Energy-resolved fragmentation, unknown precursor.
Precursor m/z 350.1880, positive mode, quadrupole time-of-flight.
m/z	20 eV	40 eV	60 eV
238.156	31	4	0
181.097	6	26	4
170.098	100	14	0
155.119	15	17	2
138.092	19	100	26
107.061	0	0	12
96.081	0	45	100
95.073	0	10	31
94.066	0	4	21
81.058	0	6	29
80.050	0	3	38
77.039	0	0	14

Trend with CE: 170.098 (C9H13FNO+) dominant early, 96.081 (C6H10N+) dominant late.
What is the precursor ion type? [M+H]+. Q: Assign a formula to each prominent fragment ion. 181.097 C9H13N2O2+, 170.098 C9H13FNO+, 155.119 C8H15N2O+, 107.061 C6H7N2+, 96.081 C6H10N+, 95.073 C6H9N+, 94.066 C6H8N+, 81.058 C5H7N+. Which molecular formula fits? C18H24FN3O3. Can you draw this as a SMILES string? Cc1noc(C)c1CC(C)NC(=O)NCC(C)Oc1ccccc1F.
